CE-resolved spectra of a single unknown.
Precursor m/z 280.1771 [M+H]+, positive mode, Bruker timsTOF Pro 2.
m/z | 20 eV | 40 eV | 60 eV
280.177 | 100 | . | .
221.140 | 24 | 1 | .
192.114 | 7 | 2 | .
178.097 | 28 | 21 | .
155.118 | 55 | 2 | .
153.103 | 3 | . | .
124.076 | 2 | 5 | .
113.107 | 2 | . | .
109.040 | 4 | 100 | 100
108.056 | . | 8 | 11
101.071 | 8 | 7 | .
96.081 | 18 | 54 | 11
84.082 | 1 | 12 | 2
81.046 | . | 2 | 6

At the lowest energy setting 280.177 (C13H22N5O2+) is the base peak; at the highest, 109.040 (C5H5N2O+) is.
FRAGMENTS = 221.140 C11H17N4O+; 178.097 C9H12N3O+; 155.118 C8H15N2O+; 109.040 C5H5N2O+; 108.056 C5H6N3+; 96.081 C6H10N+; 84.082 C5H10N+
FORMULA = C13H21N5O2
NAME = 1-methyl-N-{1-[(methylcarbamoyl)methyl]piperidin-4-yl}-1H-imidazole-4-carboxamide
SMILES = N(C(=O)c1cn(C)cn1)C1CCN(CC(=O)NC)CC1
